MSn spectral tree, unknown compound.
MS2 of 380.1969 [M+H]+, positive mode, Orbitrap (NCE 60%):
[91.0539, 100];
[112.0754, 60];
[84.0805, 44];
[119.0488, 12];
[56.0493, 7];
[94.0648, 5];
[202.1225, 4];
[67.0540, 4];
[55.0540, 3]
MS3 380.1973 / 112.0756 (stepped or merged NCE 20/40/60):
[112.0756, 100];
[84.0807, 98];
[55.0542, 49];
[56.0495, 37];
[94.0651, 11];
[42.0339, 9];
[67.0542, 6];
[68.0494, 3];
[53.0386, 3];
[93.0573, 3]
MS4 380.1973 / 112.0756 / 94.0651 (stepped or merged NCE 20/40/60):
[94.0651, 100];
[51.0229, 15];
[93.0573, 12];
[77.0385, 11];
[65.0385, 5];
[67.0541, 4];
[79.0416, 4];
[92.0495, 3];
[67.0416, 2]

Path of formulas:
C22H26N3O3+, minus C16H16N2O2 gives C6H10NO+, minus H2O gives C6H8N+
Elemental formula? C22H25N3O3. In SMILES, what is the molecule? O=C(NCc1ccccc1)C1CCN(C(=O)NC2COc3ccccc32)CC1.
